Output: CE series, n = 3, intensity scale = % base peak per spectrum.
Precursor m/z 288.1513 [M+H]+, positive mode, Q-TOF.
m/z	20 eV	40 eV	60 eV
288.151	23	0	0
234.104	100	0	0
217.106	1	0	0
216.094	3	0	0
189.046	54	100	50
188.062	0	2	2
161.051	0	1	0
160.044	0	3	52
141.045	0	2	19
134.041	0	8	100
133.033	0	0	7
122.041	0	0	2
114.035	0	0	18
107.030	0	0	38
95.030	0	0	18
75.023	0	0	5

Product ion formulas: 234.104 C12H13FN3O+; 189.046 C10H6FN2O+; 160.044 C9H5FN2+; 141.045 C9H5N2+; 95.030 C6H4F+
Formula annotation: C16H18FN3O
Structure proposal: CCN(C(=O)c1ccn(-c2cccc(F)c2)n1)C1CCC1
